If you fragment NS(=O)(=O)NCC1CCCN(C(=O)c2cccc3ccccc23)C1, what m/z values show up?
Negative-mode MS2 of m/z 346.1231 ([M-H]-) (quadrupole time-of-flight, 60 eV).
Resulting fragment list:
m/z, Relative intensity, ion
63.964, 0.21, O2S-
77.966, 0.41, NO2S-
78.973, 1.00, HNO2S-
79.981, 0.68, H2NO2S-
94.992, 0.89, H3N2O2S-
127.056, 0.35, C10H7-
